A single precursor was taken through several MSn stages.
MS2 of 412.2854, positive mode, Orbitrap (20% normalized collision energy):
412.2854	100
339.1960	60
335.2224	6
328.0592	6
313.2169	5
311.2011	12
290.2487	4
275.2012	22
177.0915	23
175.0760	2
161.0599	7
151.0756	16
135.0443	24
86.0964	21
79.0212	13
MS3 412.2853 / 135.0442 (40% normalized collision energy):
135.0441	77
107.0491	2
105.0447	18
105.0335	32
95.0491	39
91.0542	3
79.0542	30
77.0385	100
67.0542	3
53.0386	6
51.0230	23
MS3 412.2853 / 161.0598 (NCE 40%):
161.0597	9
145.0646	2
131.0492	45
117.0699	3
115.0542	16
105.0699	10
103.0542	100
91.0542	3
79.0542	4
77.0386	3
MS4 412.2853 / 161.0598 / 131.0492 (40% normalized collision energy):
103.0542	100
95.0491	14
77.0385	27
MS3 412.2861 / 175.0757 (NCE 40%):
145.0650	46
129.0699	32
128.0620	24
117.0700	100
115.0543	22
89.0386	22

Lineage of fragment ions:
C26H38NO3+, minus C18H31NO gives C8H7O2+
C26H38NO3+, minus C16H29NO gives C10H9O2+, minus CH2O gives C9H7O+
C26H38NO3+, minus C15H27NO gives C11H11O2+
1. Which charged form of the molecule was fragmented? [M+H]+
2. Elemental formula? C26H37NO3
3. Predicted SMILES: CC(C)CNC(=O)C=CC=CCCCCCCCCC=Cc1ccc2c(c1)OCO2
4. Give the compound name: Brachystamide b
